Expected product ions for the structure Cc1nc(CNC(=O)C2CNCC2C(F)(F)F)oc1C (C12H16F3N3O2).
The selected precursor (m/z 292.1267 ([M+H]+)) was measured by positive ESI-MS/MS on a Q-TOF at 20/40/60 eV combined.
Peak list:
89.0203 [0.06] / 98.0407 [0.10] / 109.0264 [0.08] / 110.0607 [1.00] / 127.0871 [0.06] / 137.0215 [0.10] / 138.0531 [0.29] / 139.0872 [0.17] / 166.0482 [0.27] / 263.1004 [0.05] / 274.1169 [0.06] / 292.1271 [0.79]
Collision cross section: 161.9
